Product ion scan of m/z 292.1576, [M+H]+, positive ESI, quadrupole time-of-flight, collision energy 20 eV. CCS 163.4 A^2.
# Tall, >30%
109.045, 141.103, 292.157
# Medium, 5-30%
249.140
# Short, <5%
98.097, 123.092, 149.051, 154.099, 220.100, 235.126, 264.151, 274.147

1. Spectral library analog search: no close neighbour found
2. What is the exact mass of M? 291.1495
3. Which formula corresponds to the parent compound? C14H18FN5O
4. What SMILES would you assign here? OCC1CCN(c2nnnn2Cc2ccccc2F)CC1
